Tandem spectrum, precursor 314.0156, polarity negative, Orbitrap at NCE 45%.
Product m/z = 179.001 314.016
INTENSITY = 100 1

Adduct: [M-H]-
Candidate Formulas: C14H12Cl2FNO2 (-0.1 ppm), C15H10ClN3OS (-1.4 ppm), C17H11Cl2NO (+3.5 ppm); 34 CHNOPSFCl formulas within 5 ppm
Formula: C15H10ClN3OS
Smiles: O=C(Nc1nc(-c2ccccc2)ns1)c1ccccc1Cl
